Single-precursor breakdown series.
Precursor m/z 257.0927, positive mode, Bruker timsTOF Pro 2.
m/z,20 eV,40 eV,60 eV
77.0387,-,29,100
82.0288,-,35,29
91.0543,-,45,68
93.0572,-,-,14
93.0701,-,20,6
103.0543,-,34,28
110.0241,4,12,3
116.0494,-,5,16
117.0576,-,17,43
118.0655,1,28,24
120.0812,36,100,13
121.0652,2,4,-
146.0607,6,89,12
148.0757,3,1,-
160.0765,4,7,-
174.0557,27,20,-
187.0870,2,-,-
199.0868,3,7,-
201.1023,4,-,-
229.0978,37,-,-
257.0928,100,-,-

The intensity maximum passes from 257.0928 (C14H13N2O3+) at low energy to 77.0387 (C6H5+) at high energy.
ADDUCT	[M+H-CH3OH]+
FRAGMENTS	229.0978 C13H13N2O2+, 174.0557 C10H8NO2+, 146.0607 C9H8NO+, 120.0812 C8H10N+, 118.0655 C8H8N+, 117.0576 C8H7N+, 116.0494 C8H6N+, 110.0241 C5H4NO2+
FORMULA	C15H16N2O4
SMILES	COC(=O)c1cc(NC(=O)Cc2ccon2)cc(C)c1C
